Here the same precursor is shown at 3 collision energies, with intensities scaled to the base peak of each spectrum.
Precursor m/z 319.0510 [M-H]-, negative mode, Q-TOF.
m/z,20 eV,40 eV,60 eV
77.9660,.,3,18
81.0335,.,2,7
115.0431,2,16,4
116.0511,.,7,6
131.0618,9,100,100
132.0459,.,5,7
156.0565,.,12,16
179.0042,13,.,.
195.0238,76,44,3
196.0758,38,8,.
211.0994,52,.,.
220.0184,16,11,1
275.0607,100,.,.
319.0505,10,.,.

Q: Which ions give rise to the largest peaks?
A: 275.0607 C12H11N4O2S-, 195.0238 C8H7N2O2S-, 115.0431 C8H5N-, 77.9660 NO2S-
Q: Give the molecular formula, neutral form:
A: C13H12N4O4S
Q: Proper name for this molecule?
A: 3-(2-cyano-3-methylbenzenesulfonamido)-1-methyl-1H-pyrazole-5-carboxylic acid
Q: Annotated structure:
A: Cc1cccc(S(=O)(=O)Nc2cc(C(=O)O)n(C)n2)c1C#N
